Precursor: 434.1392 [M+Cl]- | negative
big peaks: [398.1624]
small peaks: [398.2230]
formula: C23H21N5O2
precursor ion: C23H21ClN5O2-
fragments: 398.1624 C23H20N5O2-
neutral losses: ClH (hydrogen chloride) to 398.1624
name: N-[3-(MORPHOLINE-4-CARBONYL)PHENYL]-2-PHENYLIMIDAZO[1,2-A]PYRAZIN-3-AMINE
smiles: O=C(c1cccc(Nc2c(-c3ccccc3)nc3cnccn23)c1)N1CCOCC1
instrument: Orbitrap ID-X
collision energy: NCE 20
